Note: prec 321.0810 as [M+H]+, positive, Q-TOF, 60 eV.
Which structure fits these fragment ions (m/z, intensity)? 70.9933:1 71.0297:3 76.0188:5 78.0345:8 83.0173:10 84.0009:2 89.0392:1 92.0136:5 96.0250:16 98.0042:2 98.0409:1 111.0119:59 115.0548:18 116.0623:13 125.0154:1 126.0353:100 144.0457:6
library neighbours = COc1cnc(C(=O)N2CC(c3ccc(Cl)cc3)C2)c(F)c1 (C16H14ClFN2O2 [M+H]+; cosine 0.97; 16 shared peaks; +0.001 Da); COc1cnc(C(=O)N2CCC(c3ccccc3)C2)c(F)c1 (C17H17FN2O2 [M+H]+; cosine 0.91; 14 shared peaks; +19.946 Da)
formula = C16H14ClFN2O2
smiles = COc1cnc(C(=O)N2CC(c3cccc(Cl)c3)C2)c(F)c1
